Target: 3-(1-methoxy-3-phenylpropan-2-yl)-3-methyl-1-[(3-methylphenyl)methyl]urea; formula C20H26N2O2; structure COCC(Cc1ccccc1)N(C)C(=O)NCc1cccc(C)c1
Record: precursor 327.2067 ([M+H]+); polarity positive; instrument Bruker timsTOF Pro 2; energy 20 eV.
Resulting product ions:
high | 180.1393
mid | 295.1809, 148.1130, 117.0704, 91.0544
low | 327.2070
CCS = 179.6
